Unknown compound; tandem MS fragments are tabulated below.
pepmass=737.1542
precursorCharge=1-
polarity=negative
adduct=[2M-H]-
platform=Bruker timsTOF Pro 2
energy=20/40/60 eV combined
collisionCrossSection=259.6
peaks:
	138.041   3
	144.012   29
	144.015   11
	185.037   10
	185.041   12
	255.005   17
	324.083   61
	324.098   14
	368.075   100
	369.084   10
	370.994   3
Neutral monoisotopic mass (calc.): 369.0817. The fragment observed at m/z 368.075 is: C15H18N3O4S2-. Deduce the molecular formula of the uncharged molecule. C15H19N3O4S2. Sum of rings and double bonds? 8. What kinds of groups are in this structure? carboxylic acid, tertiary amine, sulfonamide, piperazine, thiophene. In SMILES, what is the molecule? Cn1cc(S(=O)(=O)N2CCN(Cc3cccs3)CC2)cc1C(=O)O.
